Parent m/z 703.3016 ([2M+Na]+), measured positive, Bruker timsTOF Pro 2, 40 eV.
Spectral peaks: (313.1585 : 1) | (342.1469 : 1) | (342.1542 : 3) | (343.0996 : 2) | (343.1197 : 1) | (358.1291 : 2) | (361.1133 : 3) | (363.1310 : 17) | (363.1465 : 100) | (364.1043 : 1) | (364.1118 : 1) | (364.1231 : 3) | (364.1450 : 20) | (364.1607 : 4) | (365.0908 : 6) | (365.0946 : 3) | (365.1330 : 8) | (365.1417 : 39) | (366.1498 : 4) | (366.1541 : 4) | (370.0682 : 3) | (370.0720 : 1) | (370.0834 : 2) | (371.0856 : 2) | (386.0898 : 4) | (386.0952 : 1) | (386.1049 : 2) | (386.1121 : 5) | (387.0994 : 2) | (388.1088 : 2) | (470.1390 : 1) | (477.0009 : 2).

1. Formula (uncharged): C17H25ClN2O3
